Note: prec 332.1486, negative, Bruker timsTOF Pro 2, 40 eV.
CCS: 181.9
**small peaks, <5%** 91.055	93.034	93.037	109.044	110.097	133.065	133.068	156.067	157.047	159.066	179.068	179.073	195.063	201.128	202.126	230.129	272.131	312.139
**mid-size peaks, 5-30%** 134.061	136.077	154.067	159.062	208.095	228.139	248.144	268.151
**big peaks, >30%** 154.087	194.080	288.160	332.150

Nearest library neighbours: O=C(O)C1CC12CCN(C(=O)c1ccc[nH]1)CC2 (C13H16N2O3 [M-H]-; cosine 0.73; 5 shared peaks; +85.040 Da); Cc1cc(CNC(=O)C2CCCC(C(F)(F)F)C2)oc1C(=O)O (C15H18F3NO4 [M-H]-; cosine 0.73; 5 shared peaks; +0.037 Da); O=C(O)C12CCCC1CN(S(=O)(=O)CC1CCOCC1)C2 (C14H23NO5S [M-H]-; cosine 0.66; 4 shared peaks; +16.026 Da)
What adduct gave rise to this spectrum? [M-H]-
Neutral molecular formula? C16H22F3NO3
Which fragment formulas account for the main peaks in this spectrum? 288.160 C15H21F3NO-; 268.151 C15H20F2NO-; 228.139 C15H18NO-; 194.080 C8H11F3NO-; 154.087 C8H12NO2-; 154.067 C8H9FNO-; 136.077 C8H10NO-; 134.061 C8H8NO-
Which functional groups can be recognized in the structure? carboxylic acid; amide; piperidine; trifluoromethyl
Please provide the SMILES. O=C(O)C1CC12CCN(C(=O)C1CCCC(C(F)(F)F)C1)CC2
